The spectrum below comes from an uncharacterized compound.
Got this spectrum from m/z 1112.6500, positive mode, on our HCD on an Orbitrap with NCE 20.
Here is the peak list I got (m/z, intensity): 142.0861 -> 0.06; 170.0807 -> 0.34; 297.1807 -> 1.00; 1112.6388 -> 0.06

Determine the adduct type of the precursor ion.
[M+H]+
Neutral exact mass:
1111.6417
Main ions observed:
297.1807 C15H25N2O4+, 170.0807 C8H12NO3+, 142.0861 C7H12NO2+
Determine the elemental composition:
C57H89N7O15
What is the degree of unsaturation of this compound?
17
Compound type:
Organic acids and derivatives / Peptidomimetics
Structural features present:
lactone, amide, lactam, ketone, alcohol, methoxy, benzene ring
Name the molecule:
Didemnin B
Tentative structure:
CCC(C)C1NC(=O)C(NC(=O)C(CC(C)C)N(C)C(=O)C2CCCN2C(=O)C(C)O)C(C)OC(=O)C(Cc2ccc(OC)cc2)N(C)C(=O)C2CCCN2C(=O)C(CC(C)C)NC(=O)C(C)C(=O)C(C(C)C)OC(=O)CC1O
Which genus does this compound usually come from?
Trididemnum
